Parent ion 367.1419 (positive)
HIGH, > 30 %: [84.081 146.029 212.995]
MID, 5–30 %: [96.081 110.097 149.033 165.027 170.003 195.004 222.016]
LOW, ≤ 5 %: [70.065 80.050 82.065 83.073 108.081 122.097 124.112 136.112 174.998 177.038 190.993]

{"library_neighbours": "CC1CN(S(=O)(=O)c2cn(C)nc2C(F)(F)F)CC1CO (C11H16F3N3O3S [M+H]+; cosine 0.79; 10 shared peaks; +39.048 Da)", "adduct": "[M+H]+", "candidate_formulas": "C9H25ClFN6O4P (-0.3 ppm), C18H29Cl2FS (-1.3 ppm), C14H21F3N4O2S (+2.4 ppm), C15H22F3N2O3P (+7.1 ppm), C21H25Cl2F (+7.9 ppm); 98 CHNOPSFCl formulas within 10 ppm", "formula": "C14H21F3N4O2S", "smiles": "Cn1cc(S(=O)(=O)N2CCCC2CN2CCCC2)c(C(F)(F)F)n1", "name": "1-methyl-4-({2-[(pyrrolidin-1-yl)methyl]pyrrolidin-1-yl}sulfonyl)-3-(trifluoromethyl)-1H-pyrazole", "instrument": "Bruker timsTOF Pro 2", "collision_energy": "60 eV", "ccs": "172.2"}
